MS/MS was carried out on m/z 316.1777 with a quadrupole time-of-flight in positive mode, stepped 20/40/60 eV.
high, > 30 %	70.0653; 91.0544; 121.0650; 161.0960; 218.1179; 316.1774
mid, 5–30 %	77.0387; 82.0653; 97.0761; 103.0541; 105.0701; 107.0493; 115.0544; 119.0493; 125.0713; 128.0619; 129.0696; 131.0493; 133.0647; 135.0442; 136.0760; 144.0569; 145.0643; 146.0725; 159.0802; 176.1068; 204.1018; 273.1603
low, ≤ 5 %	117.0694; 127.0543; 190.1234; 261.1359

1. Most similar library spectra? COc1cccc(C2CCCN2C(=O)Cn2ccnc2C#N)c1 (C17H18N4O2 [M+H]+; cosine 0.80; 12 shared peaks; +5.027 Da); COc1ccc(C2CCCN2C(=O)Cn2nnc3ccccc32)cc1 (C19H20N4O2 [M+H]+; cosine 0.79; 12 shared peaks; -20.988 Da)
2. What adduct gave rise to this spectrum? [M+H]+
3. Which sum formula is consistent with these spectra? C16H21N5O2
4. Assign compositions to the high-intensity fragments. 161.0960 C11H13O+; 121.0650 C8H9O+; 70.0653 C4H8N+
5. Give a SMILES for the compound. CCc1nnnn1CC(=O)N1CCCC1c1ccc(OC)cc1
